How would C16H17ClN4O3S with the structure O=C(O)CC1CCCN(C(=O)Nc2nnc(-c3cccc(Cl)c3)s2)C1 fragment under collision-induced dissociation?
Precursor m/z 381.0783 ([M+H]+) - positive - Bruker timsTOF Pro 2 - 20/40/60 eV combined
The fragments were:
126.092:999[C7H12NO+] 381.079:690[C16H18ClN4O3S+] 237.985:449[C9H5ClN3OS+] 144.103:429[C7H14NO2+] 212.006:140[C8H7ClN3S+] 108.082:60[C7H10N+] 81.071:58[C6H9+] 138.012:51 109.066:42[C7H9O+] 83.050:42[C5H7O+] 124.076:35[C7H10NO+] 80.050:28[C5H6N+] 79.055:27[C6H7+] 194.979:23[C8H4ClN2S+] 85.065:23[C5H9O+] 137.003:21 170.082:20[C8H12NO3+]
CCS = 187.7
